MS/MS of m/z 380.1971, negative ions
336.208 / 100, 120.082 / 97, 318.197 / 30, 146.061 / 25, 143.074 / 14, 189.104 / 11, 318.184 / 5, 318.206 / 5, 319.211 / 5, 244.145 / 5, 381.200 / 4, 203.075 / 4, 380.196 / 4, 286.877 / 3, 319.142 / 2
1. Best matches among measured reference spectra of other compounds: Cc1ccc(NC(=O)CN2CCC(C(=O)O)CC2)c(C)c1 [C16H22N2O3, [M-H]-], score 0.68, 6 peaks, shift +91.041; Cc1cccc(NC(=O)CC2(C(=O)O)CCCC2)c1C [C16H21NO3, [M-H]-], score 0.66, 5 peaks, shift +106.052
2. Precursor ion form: [M-H]-
3. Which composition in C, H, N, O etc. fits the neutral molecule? C22H27N3O3
4. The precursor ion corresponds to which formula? C22H26N3O3-
5. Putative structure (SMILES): Cc1cccc(C)c1NC(=O)CN1CCN(Cc2cccc(C(=O)O)c2)CC1
6. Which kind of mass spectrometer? Bruker timsTOF Pro 2
7. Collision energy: 40 eV
8. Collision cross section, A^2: 218.1
